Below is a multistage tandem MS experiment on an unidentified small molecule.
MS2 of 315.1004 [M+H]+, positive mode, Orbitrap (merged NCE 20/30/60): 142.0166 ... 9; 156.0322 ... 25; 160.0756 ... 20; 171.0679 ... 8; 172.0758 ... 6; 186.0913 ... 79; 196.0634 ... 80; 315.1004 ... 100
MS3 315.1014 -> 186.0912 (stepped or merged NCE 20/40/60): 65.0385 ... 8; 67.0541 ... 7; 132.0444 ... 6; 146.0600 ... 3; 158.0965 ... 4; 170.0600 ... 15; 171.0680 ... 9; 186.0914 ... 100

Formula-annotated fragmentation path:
C16H16ClN4O+ -(C4H4ClN3)-> C12H12NO+
formula	C16H15ClN4O
smiles	C1CCN(c2ncc(Cl)cn2)CC1c1nc2ccccc2o1
